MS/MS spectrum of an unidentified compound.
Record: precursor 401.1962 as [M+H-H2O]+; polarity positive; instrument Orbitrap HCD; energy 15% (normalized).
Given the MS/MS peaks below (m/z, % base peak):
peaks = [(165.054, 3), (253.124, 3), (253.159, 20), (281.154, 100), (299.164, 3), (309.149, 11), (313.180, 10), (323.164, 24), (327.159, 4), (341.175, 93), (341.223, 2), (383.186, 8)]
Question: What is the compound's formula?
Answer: C23H30O7
Question: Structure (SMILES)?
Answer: COC(=O)C1(C)CCC(=O)C2(C)c3c(O)cc(C(C)C)cc3C(O)C(OC(C)=O)C12
